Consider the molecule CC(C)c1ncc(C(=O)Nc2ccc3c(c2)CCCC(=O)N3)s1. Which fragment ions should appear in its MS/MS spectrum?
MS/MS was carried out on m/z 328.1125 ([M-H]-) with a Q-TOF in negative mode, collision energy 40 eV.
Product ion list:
# dominant, over 30%
159.0563; 201.0674
# intermediate, 5 to 30%
126.0382; 157.0411; 183.0567
# minor, up to 5%
147.0565; 173.0353
Collision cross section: 188.7
